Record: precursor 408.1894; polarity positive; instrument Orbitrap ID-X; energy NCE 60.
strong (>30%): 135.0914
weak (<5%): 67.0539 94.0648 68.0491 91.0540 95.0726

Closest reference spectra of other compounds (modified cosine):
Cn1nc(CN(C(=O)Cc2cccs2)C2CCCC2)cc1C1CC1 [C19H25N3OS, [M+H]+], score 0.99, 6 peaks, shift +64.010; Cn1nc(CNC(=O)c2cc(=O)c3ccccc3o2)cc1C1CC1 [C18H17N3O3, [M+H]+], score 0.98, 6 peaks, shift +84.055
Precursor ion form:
[M+H]+
Neutral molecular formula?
C21H24F3N3O2
Determine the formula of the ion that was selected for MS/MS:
C21H25F3N3O2+
Proposed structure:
FC(F)(F)Oc1ccc(C(=O)N(Cc2cc(C3CC3)n(C)n2)C2CCCC2)cc1
